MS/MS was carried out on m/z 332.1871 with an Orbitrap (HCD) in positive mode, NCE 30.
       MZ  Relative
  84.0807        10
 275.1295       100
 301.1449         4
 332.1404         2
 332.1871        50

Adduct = [M+H]+
Formula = C20H21N5
Fragments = 301.1449 C19H17N4+, 275.1295 C17H15N4+, 84.0807 C5H10N+
Groups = tertiary amine, benzene ring, piperazine
Smiles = CN1CCN(c2nnc(-c3ccccc3)c(-c3ccccc3)n2)CC1
